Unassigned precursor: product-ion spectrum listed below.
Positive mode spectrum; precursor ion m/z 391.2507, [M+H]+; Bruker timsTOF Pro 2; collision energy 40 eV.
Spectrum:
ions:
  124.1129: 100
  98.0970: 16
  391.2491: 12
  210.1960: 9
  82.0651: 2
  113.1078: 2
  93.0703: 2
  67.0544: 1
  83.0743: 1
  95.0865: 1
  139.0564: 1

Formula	C21H31FN4O2
Smiles	N1(C)C2CCC1CC(N1CCN(C(=O)NCc3ccc(OC)c(F)c3)CC1)C2
